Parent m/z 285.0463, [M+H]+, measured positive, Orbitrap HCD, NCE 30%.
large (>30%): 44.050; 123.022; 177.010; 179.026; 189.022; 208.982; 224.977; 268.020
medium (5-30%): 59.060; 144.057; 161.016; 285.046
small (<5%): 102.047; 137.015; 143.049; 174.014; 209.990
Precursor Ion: C12H14ClN2O2S+
Fragments: 268.020 C12H11ClNO2S+, 224.977 C10H6ClO2S+, 208.982 C10H6ClOS+, 123.022 C2H7N2O2S+, 44.050 C2H6N+
Formula: C12H13ClN2O2S
Groups: primary amine, sulfonamide, benzene ring, aryl chloride
Smiles: NCCNS(=O)(=O)c1cccc2c(Cl)cccc12
